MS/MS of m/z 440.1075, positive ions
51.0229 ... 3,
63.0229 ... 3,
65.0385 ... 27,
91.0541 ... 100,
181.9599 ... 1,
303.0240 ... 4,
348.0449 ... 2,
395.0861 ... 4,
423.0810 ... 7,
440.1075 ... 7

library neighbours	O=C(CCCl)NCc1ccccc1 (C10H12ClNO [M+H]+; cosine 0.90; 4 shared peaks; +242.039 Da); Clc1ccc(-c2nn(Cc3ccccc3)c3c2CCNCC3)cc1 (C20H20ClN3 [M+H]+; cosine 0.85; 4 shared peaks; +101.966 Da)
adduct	[M+H]+
neutral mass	439.1008
formula	C21H22BrN5O
name	1-[4-benzyl-5-(3-bromophenyl)-4H-1,2,4-triazol-3-yl]piperidine-4-carboxamide
smiles	NC(=O)C1CCN(c2nnc(-c3cccc(Br)c3)n2Cc2ccccc2)CC1
instrument	Orbitrap ID-X, MSn scans merged into one pseudo-MS2
collision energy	NCE 20/30/40/60 merged
